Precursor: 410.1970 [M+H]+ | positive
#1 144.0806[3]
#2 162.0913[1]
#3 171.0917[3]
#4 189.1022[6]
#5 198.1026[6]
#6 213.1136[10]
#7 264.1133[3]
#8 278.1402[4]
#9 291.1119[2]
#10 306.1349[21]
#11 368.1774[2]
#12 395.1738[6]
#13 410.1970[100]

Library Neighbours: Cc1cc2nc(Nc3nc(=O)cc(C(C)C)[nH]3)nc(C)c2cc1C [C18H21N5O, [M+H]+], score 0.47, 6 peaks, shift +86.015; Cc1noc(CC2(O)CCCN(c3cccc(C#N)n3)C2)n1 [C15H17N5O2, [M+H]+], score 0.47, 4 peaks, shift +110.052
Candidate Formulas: C16H29ClFN5O4 (+1.3 ppm), C25H23N5O (-1.3 ppm), C16H32ClN5O3S (-4.2 ppm); 43 CHNOPSFCl formulas within 5 ppm
Formula: C25H23N5O
Fragments: 395.1738 C24H21N5O+, 306.1349 C17H16N5O+, 198.1026 C12H12N3+
Neutral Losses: CH3 (a methyl radical) to 395.1738
Rdbe: 17
Smiles: CCc1ccc2nc(Nc3ncc4c(n3)CC(c3ccccc3)CC4=O)nc(C)c2c1
Name: 2-[(6-ethyl-4-methylquinazolin-2-yl)amino]-7-phenyl-7,8-dihydroquinazolin-5(6H)-one
Instrument: Orbitrap ID-X
Collision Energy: NCE 15/20/60/75 merged
